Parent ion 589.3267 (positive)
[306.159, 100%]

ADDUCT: [2M+Na]+
FORMULA: C17H21N3O
FRAGMENTS: 306.159 C17H21N3NaO+
INSTRUMENT: Bruker timsTOF Pro 2
COLLISION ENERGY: 60 eV
CCS: 257.3
